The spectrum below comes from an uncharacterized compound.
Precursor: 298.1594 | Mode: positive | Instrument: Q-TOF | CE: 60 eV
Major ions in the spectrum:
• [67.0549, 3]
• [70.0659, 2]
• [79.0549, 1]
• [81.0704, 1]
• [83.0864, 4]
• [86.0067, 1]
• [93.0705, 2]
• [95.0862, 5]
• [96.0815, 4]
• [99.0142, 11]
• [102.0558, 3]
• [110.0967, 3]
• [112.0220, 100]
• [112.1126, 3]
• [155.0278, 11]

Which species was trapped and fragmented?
[M+H]+
What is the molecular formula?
C14H23N3O2S
Equivalents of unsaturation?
5
Candidate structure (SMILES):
COC1(C)CCCN(C(=O)NCCc2nccs2)CC1
